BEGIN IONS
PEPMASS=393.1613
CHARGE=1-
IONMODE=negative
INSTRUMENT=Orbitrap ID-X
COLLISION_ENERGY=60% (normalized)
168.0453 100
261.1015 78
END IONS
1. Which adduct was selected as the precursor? [M-H]-
2. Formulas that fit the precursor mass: C20H27ClF4O (-0.2 ppm), C26H22N2O2 (+1.1 ppm), C16H20F2N8O2 (+2.2 ppm), C18H26F4N2OS (-4.1 ppm); 53 CHNOPSFCl formulas within 5 ppm
3. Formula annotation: C26H22N2O2
4. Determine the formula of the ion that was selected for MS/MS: C26H21N2O2-
5. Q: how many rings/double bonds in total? 17
